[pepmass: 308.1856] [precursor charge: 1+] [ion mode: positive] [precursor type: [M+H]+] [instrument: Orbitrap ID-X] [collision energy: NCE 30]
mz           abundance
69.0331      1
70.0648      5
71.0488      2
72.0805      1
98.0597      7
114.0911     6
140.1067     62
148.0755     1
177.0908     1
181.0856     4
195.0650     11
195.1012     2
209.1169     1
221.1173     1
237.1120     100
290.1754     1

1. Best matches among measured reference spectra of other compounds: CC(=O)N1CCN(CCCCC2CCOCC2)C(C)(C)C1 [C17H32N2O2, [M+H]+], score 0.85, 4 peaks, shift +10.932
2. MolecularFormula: C17H25NO4
3. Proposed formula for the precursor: C17H26NO4+
4. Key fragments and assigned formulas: 237.1120 C13H17O4+, 195.0650 C10H11O4+, 140.1067 C8H14NO+, 114.0911 C6H12NO+, 98.0597 C5H8NO+
5. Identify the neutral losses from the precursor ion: C4H9N (pyrrolidine) to 237.1120
6. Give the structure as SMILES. COc1cc(OC)c(C(=O)CCCN2CCCC2)c(OC)c1
7. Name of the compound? Buflomedil
